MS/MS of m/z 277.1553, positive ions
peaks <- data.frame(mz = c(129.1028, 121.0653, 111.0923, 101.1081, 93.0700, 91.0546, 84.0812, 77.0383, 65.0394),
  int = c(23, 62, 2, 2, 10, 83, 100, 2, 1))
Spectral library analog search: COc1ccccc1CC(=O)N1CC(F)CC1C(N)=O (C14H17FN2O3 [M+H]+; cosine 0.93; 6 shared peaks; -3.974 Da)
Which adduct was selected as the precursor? [M+H]+
Enter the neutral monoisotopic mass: 276.1474
Which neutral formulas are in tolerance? C15H20N2O3 (+2.3 ppm), C10H21ClN6O (+5.4 ppm), C8H17FN8O2 (+7.9 ppm); 14 CHNOPSFCl formulas within 10 ppm
Which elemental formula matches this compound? C15H20N2O3
Which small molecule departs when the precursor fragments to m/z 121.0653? C7H12N2O2
Translate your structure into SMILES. COc1ccccc1CC(=O)NC1CCCCNC1=O
Instrument: Bruker timsTOF Pro 2
CE: 40 eV
CCS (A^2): 165.4
